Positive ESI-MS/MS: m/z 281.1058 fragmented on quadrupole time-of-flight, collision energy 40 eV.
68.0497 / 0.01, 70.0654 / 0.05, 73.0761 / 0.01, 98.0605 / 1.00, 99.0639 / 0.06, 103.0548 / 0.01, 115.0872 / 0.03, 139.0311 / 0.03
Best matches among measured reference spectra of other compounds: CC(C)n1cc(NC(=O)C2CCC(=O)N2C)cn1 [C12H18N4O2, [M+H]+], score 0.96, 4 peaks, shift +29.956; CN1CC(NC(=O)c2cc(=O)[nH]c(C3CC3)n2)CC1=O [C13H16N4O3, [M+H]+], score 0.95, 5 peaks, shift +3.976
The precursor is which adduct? [M+H]+
Candidate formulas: C14H17ClN2O2 (+2.4 ppm), C13H17N2O3P (+3.0 ppm), C10H10F2N8 (-4.0 ppm), C13H22Cl2O2 (-4.1 ppm), C10H21N2O3PS (-9.0 ppm); 32 CHNOPSFCl formulas within 10 ppm
Give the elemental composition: C14H17ClN2O2
Major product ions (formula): 98.0605 C5H8NO+; 70.0654 C4H8N+
Double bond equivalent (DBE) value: 7
What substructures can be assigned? amide; lactam; benzene ring; aryl chloride
Structure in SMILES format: CN1CC(NC(=O)CCc2cccc(Cl)c2)CC1=O
